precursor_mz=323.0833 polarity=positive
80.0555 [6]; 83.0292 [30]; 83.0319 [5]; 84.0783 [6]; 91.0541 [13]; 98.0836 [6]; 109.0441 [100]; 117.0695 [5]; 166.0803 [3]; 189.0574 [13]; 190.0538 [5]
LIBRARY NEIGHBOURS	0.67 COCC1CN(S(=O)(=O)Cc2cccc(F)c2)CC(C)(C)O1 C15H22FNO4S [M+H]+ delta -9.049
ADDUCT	[M+Na]+
FORMULA	C13H17FN2O3S
DIAGNOSTIC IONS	109.0441 = fluorobenzyl; 91.0541 = benzyl/tropylium
SMILES	NC(=O)C1CCCN(S(=O)(=O)Cc2ccc(F)cc2)C1
NAME	1-[(4-fluorophenyl)methanesulfonyl]piperidine-3-carboxamide
INSTRUMENT	Bruker timsTOF Pro 2
COLLISION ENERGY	60 eV
CCS	170.1
